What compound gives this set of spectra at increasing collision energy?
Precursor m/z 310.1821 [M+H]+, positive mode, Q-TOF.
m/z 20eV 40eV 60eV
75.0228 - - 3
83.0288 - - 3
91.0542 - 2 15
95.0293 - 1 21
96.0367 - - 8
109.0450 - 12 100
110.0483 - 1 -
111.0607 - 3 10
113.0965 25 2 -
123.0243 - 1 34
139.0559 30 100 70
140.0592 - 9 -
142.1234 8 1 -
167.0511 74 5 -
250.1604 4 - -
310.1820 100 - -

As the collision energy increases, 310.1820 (C17H25FNO3+) gives way to 109.0450 (C7H6F+) as the dominant ion.
Question: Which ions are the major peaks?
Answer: 167.0511 C9H8FO2+; 139.0559 C8H8FO+; 123.0243 C7H4FO+; 113.0965 C7H13O+; 109.0450 C7H6F+; 95.0293 C6H4F+; 91.0542 C7H7+
Question: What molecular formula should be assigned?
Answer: C17H24FNO3
Question: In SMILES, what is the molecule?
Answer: COC(=O)C(c1ccc(F)cc1)N(C)CCC1CCOCC1
